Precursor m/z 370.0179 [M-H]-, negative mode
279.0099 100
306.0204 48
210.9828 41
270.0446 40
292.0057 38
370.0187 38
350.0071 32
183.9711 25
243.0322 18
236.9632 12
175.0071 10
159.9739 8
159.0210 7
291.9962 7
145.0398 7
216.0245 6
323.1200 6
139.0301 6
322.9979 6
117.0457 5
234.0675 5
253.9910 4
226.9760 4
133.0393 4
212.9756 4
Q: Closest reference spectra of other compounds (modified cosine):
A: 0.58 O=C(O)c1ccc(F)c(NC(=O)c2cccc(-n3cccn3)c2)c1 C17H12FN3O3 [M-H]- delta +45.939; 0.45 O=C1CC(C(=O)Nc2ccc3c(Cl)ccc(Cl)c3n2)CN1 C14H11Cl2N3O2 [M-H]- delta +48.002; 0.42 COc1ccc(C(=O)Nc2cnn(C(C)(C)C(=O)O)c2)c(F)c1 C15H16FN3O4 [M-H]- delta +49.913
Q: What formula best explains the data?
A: C15H12Cl2FN3O3
Q: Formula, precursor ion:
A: C15H11Cl2FN3O3-
Q: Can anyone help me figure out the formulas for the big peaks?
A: 350.0071 C15H10Cl2N3O3-; 306.0204 C14H10Cl2N3O-; 279.0099 C13H9Cl2N2O-; 243.0322 C13H8ClN2O-; 210.9828 C9H5Cl2N2-
Q: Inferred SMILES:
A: O=C(O)C(F)C1CN(C(=O)c2cnn(-c3ccc(Cl)cc3Cl)c2)C1
Q: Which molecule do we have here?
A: 2-{1-[1-(2,4-dichlorophenyl)-1H-pyrazole-4-carbonyl]azetidin-3-yl}-2-fluoroacetic acid
Q: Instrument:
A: Bruker timsTOF Pro 2
Q: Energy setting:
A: 20/40/60 eV combined
Q: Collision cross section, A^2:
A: 191.8
